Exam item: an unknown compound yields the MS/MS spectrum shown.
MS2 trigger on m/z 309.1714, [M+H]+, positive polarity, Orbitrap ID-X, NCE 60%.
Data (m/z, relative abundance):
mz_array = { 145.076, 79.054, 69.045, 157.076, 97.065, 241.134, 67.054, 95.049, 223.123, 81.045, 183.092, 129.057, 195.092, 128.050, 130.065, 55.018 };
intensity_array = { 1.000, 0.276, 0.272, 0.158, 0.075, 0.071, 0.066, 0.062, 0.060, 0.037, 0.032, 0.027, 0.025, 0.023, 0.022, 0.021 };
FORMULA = C18H20N4O
GROUPS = alcohol, aniline nitrogen, benzene ring, pyridine, pyrazole
SMILES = c1(NC2CC(Cn3cccn3)CC2O)ccnc2ccccc12
NAME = rac-(1R,2R)-4-[(1H-pyrazol-1-yl)methyl]-2-[(quinolin-4-yl)amino]cyclopentan-1-ol
